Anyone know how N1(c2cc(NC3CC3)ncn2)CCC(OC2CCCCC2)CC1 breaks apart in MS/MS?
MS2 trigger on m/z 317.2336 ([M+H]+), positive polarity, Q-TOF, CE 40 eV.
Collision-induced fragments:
strong, above 30% of base peak: m/z 235.156 [C12H19N4O+] 317.234 [C18H29N4O+]
medium, 5-30%: m/z 163.098 [C8H11N4+] 217.145 [C12H17N4+]
weak, below 5%: m/z 136.088 [C7H10N3+] 189.114 [C10H13N4+]
